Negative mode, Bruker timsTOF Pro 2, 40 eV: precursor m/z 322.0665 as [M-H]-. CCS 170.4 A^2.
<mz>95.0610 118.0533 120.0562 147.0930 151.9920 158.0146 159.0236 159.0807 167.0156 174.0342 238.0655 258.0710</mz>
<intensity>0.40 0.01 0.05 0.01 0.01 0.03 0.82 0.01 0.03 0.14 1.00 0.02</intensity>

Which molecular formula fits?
C11H15F2N3O4S
Inferred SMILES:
Cc1nn(C)cc1S(=O)(=O)N1CCC(F)(F)C(C(=O)O)C1
